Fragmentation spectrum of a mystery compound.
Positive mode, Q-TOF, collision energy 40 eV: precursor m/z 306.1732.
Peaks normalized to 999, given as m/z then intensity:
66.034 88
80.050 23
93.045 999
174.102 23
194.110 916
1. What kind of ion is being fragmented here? [M+H]+
2. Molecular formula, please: C15H20FN5O
3. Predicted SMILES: CN(Cc1ccon1)CC1CC(F)CN1Cc1cncnc1
